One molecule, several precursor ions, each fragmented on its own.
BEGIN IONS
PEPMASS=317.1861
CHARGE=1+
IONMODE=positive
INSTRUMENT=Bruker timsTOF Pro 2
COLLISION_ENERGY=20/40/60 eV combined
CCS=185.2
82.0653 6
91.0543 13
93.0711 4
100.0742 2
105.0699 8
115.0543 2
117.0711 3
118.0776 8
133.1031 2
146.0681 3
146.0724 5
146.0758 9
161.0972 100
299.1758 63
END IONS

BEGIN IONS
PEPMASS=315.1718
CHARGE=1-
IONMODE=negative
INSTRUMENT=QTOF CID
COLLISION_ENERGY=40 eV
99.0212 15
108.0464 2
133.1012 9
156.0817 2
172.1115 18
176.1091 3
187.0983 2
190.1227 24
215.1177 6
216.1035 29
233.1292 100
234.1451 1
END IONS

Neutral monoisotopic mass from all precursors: 316.1788 from 317.1861 as [M+H]+; 316.1791 from 315.1718 as [M-H]-.
Formula	C18H24N2O3
Fragments	from the [M+H]+ precursor, 299.1758 C18H23N2O2+; 161.0972 C11H13O+; 146.0724 C10H10O+; 118.0776 C9H10+; 82.0653 C5H8N+
Smiles	C#CCC(CO)NC(=O)CNC(=O)c1ccc(C(C)(C)C)cc1
Name	2-[(4-tert-butylphenyl)formamido]-N-(1-hydroxypent-4-yn-2-yl)acetamide
